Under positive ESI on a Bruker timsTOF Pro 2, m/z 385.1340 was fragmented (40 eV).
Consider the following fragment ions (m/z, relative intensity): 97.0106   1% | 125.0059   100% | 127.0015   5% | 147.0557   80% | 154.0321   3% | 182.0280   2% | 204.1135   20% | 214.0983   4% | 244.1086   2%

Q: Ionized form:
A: [M+H]+
Q: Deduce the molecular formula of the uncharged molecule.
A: C19H20N4O3S
Q: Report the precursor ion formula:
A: C19H21N4O3S+
Q: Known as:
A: N-ethyl-2-[(5-methylthiophen-2-yl)formamido]-N-[(4-oxo-3,4-dihydroquinazolin-2-yl)methyl]acetamide
Q: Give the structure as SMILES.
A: CCN(Cc1nc2ccccc2c(=O)[nH]1)C(=O)CNC(=O)c1ccc(C)s1
